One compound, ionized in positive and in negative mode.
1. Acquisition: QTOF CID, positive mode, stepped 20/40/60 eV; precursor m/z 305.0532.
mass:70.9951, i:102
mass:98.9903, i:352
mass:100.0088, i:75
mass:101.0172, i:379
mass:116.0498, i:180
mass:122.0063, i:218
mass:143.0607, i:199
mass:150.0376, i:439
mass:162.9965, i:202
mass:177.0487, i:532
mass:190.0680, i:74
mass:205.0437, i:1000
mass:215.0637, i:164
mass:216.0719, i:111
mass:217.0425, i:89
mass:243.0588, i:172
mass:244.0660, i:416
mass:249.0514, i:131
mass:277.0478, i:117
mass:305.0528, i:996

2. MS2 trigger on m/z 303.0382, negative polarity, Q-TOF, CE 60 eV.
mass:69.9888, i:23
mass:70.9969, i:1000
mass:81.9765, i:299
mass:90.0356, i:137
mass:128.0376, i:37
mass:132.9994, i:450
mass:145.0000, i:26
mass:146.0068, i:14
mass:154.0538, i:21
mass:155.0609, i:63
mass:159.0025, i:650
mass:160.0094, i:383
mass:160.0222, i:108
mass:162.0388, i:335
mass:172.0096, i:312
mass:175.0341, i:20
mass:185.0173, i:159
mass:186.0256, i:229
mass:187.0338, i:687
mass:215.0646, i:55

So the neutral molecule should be 304.0459 from 305.0532 as [M+H]+, 304.0455 from 303.0382 as [M-H]-.
formula: C13H12N4OS2
fragments: from the [M-H]- precursor, 187.0338 C10H7N2S-; 162.0388 C9H8NS-; 160.0094 C8H4N2S-; 159.0025 C8H3N2S-; 132.9994 C7H3NS-
smiles: Cc1nnsc1C(=O)Nc1sc2c(c1C#N)CCCC2
name: N-(3-cyano-4,5,6,7-tetrahydro-1-benzothiophen-2-yl)-4-methyl-1,2,3-thiadiazole-5-carboxamide
